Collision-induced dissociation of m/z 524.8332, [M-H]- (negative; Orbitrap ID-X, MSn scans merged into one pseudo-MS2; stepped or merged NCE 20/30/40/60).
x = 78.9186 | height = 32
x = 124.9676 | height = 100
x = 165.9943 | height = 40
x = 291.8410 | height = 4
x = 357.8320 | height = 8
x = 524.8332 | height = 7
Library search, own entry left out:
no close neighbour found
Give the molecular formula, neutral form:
C13H6Br2F6N2O2S
Elemental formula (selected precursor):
C13H5Br2F6N2O2S-
What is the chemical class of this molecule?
Thiazoles
Which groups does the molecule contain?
amide, benzene ring, thiazole, trifluoromethyl, aryl bromide
What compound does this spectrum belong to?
Thifluzamide
SMILES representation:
c1(C(=O)Nc2c(Br)cc(OC(F)(F)F)cc2Br)sc(C)nc1C(F)(F)F
